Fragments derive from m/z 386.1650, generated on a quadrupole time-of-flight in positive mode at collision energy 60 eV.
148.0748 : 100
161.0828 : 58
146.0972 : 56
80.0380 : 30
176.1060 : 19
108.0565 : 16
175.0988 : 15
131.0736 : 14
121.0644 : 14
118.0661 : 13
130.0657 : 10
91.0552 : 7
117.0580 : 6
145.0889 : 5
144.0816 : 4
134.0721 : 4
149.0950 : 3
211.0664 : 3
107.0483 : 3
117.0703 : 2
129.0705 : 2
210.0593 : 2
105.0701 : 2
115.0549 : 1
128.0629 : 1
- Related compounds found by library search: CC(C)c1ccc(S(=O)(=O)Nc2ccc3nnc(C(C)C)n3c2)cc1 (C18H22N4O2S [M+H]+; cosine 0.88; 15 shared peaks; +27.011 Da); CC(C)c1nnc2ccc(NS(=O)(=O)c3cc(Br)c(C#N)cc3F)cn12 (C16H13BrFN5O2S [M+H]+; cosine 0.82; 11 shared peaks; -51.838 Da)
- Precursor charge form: [M+H]+
- Formula: C19H23N5O2S
- Deduce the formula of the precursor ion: C19H24N5O2S+
- Write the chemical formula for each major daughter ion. 175.0988 C9H11N4+, 161.0828 C8H9N4+, 146.0972 C10H12N+
- Resolved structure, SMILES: CC(C)c1nnc2ccc(NS(=O)(=O)c3ccc4c(c3)N(C)CCC4)cn12
